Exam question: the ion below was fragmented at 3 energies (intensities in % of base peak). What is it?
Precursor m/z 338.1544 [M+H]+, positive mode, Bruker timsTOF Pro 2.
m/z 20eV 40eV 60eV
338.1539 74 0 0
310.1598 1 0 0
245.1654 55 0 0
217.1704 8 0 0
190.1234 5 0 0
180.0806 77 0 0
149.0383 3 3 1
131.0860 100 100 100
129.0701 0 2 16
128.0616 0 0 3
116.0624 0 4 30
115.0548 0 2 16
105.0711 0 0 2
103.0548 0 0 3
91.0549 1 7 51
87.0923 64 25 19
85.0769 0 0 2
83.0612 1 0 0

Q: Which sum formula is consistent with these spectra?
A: C16H23N3O3S
Q: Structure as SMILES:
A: CNS(=O)(=O)N1CCN(C(=O)Cc2ccc3c(c2)CCC3)CC1
